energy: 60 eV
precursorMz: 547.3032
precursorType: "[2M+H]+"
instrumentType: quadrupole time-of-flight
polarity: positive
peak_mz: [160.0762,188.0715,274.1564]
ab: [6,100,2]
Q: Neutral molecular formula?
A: C15H19N3O2
Q: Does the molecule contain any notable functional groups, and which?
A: amide, lactam, primary amine, benzene ring, pyrrolidine
Q: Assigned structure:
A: NC1CCN(C(=O)c2ccc(N3CCCC3=O)cc2)C1
